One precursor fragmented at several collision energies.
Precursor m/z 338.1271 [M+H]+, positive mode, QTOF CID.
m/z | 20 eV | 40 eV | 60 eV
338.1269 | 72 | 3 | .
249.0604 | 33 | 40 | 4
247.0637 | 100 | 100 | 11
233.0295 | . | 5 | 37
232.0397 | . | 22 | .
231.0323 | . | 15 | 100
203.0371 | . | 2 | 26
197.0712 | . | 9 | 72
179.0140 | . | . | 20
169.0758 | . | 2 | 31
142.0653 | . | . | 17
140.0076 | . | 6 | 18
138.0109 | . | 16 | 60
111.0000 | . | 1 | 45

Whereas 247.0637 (C13H12ClN2O+) is the most intense fragment under gentle conditions, 231.0323 (C12H8ClN2O+) prevails under harsh ones.
1. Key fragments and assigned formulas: 247.0637 C13H12ClN2O+, 231.0323 C12H8ClN2O+, 203.0371 C11H8ClN2+, 197.0712 C12H9N2O+, 169.0758 C11H9N2+, 111.0000 C6H4Cl+
2. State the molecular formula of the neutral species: C16H20ClN3O3
3. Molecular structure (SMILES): CC(C)c1c(C(=O)NC(CO)CO)cnn1-c1ccccc1Cl
